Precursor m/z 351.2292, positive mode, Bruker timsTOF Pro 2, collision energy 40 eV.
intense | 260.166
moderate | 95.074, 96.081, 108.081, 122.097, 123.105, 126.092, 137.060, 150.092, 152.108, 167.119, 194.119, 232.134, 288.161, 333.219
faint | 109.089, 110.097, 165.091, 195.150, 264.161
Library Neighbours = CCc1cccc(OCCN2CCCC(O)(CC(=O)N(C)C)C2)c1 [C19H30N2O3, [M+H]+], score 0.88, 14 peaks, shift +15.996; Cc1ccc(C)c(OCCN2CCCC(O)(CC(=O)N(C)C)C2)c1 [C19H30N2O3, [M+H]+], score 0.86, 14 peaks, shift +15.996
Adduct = [M+H]+
Formula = C19H30N2O4
Fragments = 288.161 C17H22NO3+; 260.166 C16H22NO2+; 152.108 C9H14NO+; 137.060 C8H9O2+; 123.105 C8H13N+
Smiles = CCOc1ccccc1OCCN1CCCC(O)(CC(=O)N(C)C)C1
Name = 2-{1-[2-(2-ethoxyphenoxy)ethyl]-3-hydroxypiperidin-3-yl}-N,N-dimethylacetamide
